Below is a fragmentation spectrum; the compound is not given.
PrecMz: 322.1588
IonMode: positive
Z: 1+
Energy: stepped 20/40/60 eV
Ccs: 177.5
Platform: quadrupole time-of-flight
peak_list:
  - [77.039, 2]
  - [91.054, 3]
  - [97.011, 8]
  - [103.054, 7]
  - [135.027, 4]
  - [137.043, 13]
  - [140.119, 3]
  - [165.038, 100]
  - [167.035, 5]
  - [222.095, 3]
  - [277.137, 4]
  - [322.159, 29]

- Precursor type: [M+H]+
- what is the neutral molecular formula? C16H23N3O2S
- SMILES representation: NC(=O)CN1CCCN(C(=O)c2csc3c2CCCC3)CC1
